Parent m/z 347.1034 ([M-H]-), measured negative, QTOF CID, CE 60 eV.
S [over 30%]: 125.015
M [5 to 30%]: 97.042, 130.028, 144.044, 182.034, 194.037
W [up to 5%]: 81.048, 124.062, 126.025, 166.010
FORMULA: C15H17ClN6O2
SMILES: Cc1cc(Cl)ccc1C(=O)N1CCN(C(=O)Cn2cnnn2)CC1
